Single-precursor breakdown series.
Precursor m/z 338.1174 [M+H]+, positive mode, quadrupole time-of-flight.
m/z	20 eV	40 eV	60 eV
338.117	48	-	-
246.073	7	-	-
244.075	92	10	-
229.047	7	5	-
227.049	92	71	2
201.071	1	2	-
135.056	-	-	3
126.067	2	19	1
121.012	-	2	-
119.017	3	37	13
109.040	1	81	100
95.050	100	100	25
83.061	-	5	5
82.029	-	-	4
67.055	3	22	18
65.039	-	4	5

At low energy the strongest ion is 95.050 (C6H7O+), but at high energy 109.040 (C5H5N2O+) outgrows it.
Formula	C15H19N3O4S
Smiles	C1CS(=O)(=O)CC1n1ncc(C(=O)NCCc2ccco2)c1C
